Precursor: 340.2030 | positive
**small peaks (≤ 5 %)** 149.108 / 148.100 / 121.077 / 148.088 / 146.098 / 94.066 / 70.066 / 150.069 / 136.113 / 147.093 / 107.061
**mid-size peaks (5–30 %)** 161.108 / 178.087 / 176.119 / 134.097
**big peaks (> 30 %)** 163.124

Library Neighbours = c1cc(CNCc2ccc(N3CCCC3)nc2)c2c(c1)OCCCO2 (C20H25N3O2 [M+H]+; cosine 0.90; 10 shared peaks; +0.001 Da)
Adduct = [M+H]+
Formula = C20H25N3O2
Fragments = 178.087 C10H12NO2+; 176.119 C10H14N3+; 163.124 C10H15N2+; 161.108 C10H13N2+; 149.108 C9H13N2+; 134.097 C9H12N+
Rdbe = 10
Smiles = COc1ccc2c(c1)OCCC2NCc1ccc(N2CCCC2)nc1
Instrument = Bruker timsTOF Pro 2
Collision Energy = 40 eV
Ccs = 176.1
